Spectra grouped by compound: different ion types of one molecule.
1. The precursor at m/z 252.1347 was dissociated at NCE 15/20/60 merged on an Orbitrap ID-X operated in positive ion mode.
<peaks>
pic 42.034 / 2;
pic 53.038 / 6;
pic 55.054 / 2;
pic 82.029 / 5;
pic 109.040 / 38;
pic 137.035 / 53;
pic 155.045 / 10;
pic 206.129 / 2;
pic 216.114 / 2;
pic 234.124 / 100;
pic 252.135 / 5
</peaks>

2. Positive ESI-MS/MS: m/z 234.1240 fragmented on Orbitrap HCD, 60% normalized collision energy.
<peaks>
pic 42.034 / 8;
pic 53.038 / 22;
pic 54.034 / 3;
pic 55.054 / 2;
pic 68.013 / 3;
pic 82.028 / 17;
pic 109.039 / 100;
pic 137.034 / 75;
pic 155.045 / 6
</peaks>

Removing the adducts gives 251.1274 from 252.1347 as [M+H]+; 251.1273 from 234.1240 as [M+H-H2O]+.
Question: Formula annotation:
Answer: C12H17N3O3
Question: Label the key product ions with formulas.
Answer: from the [M+H-H2O]+ precursor, 137.034 C6H5N2O2+; 109.039 C5H5N2O+; 82.028 C4H4NO+; 53.038 C4H5+; 42.034 C2H4N+
Question: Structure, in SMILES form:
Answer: CC1CCN(C(=O)c2c(C(=O)O)cnn2C)CC1
